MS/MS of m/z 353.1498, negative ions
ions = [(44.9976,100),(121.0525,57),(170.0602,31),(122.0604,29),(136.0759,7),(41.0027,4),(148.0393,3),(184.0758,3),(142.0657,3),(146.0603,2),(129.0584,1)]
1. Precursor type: [M+HCOO]-
2. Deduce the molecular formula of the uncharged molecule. C19H20N2O2
3. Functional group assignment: amide; methoxy; benzene ring; indole
4. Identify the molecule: 3-(1H-INDOL-4-YL)-N-(2-METHOXY-5-METHYLPHENYL)PROPANAMIDE
5. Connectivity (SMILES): c1c[nH]c2cccc(CCC(=O)Nc3cc(C)ccc3OC)c12
6. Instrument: Orbitrap ID-X
7. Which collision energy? NCE 60
